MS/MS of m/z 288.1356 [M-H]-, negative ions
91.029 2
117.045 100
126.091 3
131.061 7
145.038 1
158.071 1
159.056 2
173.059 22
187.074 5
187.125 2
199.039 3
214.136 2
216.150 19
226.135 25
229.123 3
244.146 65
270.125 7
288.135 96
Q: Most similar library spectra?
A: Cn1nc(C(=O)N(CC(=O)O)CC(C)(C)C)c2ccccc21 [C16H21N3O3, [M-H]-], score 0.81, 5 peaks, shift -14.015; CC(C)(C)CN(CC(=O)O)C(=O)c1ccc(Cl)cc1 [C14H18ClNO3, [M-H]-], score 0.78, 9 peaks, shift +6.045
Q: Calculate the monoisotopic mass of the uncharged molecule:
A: 289.1426
Q: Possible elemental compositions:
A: C15H19N3O3 (+0.8 ppm), C12H20FN3O4 (-3.1 ppm), C15H19F4N (-8.6 ppm); 19 CHNOPSFCl formulas within 10 ppm
Q: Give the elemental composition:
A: C15H19N3O3
Q: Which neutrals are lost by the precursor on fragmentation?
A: CO2 (carbon dioxide) to 244.146
Q: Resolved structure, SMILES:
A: CC(C)(C)CN(CC(=O)O)C(=O)c1cn2ccccc2n1
Q: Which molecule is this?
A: 2-[N-(2,2-dimethylpropyl)-1-{imidazo[1,2-a]pyridin-2-yl}formamido]acetic acid
Q: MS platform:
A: Bruker timsTOF Pro 2
Q: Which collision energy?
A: 20/40/60 eV combined
Q: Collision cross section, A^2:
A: 245.8
